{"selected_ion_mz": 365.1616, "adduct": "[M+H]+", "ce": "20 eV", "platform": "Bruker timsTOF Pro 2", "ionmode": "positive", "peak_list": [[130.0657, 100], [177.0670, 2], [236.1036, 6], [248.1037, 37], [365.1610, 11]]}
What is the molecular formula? C20H20N4O3. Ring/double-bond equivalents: 13. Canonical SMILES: CCN(Cc1ccc2[nH]ccc2c1)C(=O)Nc1ccc2c(c1)OCC(=O)N2.
